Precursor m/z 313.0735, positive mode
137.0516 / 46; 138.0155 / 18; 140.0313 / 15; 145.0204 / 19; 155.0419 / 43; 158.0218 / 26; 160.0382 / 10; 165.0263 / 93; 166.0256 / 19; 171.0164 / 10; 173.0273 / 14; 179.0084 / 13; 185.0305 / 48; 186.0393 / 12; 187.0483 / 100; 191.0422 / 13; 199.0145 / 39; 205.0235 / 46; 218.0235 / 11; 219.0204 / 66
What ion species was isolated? [M+H]+. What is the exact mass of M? 312.0657. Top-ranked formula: C13H11F3N4S. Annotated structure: FC(F)(F)c1cc(C)nc(SCCn2ccnc2)c1C#N. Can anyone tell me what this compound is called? 2-{[2-(1H-imidazol-1-yl)ethyl]sulfanyl}-6-methyl-4-(trifluoromethyl)pyridine-3-carbonitrile. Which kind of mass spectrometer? Bruker timsTOF Pro 2. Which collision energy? 60 eV. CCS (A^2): 167.7.
